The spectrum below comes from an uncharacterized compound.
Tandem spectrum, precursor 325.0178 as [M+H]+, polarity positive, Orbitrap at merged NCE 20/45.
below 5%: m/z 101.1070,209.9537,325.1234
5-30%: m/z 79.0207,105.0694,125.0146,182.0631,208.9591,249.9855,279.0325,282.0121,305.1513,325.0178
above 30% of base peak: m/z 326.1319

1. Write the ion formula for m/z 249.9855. C11H9BrNO+
2. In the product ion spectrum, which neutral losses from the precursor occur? CHNO (isocyanic acid) to 282.0121
3. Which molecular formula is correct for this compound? C13H13BrN2O3
4. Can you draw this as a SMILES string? COC(=O)C1=C(C)NC(=O)NC1c1ccc(Br)cc1
